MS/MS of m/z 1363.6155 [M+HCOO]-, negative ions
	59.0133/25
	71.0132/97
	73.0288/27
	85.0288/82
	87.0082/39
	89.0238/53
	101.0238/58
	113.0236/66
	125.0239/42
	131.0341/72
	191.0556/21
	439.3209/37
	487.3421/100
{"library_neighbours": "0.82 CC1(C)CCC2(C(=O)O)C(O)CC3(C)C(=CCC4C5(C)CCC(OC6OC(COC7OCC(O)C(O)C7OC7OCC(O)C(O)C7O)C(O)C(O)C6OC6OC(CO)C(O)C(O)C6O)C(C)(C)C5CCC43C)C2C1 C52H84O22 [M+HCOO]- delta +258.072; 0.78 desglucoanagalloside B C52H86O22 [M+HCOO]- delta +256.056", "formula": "C63H98O29", "precursor_ion": "C64H99O31-", "fragments": "131.0341 C5H7O4-; 125.0239 C6H5O3-; 113.0236 C5H5O3-; 101.0238 C4H5O3-; 89.0238 C3H5O3-; 87.0082 C3H3O3-; 85.0288 C4H5O2-; 71.0132 C3H3O2-", "diagnostic_ions": "113.0236 = hexuronic-acid or hexose ring fragment; 59.0133 = acetate or sugar cross-ring ion", "class": "Lipids and lipid-like molecules / Prenol lipids", "np_class": "Terpenoids; Triterpenoids", "groups": "carboxylic acid, ester, alcohol, glycoside", "smiles": "CC1OC(OC2C(OC(=O)C34C=CC5(C)C(=CCC6C7(C)CC(O)C(OC8OC(CO)C(O)C(O)C8OC8OCC(OC(=O)CC(C)(O)CC(=O)O)C(O)C8O)C(C)(C)C7CCC65C)C3CC(C)(C)CC4)OCC(O)C2OC2OCC(O)C(O)C2O)C(O)C(O)C1O", "name": "Tubeimoside 1", "instrument": "Orbitrap ID-X", "collision_energy": "merged NCE 15/20/60"}
